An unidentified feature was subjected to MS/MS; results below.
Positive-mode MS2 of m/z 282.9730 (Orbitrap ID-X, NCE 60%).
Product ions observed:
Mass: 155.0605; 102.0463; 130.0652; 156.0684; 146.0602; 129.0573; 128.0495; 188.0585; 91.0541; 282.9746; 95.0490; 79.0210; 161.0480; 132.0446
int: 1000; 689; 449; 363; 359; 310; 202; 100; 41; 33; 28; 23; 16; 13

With [M+H]+ as the ion type, we get M = 282.9730 - 1.0073 = 281.9657.
Elemental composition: C10H7IN2, +1.2 ppm, RDBE 8.
How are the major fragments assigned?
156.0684 C10H8N2+, loss of an iodine radical (I)
155.0605 C10H7N2+, loss of hydrogen iodide (HI)
Substructure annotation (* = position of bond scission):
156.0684 *c1cc(-c2ccccc2)ncn1
155.0605 *c1cc(-c2ccccc2)ncn1
Annotated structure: 4-iodo-6-phenylpyrimidine (C10H7IN2), Ic1cc(-c2ccccc2)ncn1
Into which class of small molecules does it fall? Diazines / Pyrimidines and pyrimidine derivatives
